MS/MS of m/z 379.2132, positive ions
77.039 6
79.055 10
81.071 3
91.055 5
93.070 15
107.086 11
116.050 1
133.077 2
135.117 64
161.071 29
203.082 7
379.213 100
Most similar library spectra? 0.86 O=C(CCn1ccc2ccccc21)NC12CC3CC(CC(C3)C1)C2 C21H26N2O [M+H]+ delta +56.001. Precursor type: [M+H]+. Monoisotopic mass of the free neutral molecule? 378.2056. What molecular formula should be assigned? C22H26N4O2. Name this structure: 5-{2-[3-(adamantan-1-yl)-1,2,4-oxadiazol-5-yl]ethyl}-4,6-dimethyl-2-oxo-1,2-dihydropyridine-3-carbonitrile. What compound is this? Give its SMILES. O=c1[nH]c(C)c(CCc2nc(C34CC5CC(CC(C5)C3)C4)no2)c(C)c1C#N. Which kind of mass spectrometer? Bruker timsTOF Pro 2. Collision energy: stepped 20/40/60 eV. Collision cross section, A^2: 192.8.
